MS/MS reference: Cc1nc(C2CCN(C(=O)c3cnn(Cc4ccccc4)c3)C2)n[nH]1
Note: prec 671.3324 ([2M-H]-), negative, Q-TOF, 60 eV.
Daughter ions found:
122.0717; 50 C6H8N3- / 151.0990; 370 C7H11N4- / 230.1053; 33 C11H12N5O- / 335.1633; 1000 C18H19N6O-
